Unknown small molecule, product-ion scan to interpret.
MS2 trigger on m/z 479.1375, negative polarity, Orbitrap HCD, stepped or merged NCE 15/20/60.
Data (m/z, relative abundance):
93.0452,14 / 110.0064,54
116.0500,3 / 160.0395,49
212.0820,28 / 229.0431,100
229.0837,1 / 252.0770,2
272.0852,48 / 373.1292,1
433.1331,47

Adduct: [M+HCOO]-
Formula: C23H22N4O3S
Rdbe: 15
Smiles: O=C(CNC(=O)c1ccccc1)NCCSc1ccc(C(=O)Nc2ccccc2)cn1
Name: N-PHENYL-6-({2-[2-(PHENYLFORMAMIDO)ACETAMIDO]ETHYL}SULFANYL)PYRIDINE-3-CARBOXAMIDE
